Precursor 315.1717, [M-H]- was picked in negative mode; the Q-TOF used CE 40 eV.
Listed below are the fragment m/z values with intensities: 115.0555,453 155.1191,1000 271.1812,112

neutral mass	316.1787
fragments	271.1812 C17H23N2O-, 155.1191 C8H15N2O-, 115.0555 C9H7-
formula	C18H24N2O3
smiles	CC1(C)CCN(CC(=O)NC2CC(C(=O)O)c3ccccc32)C1
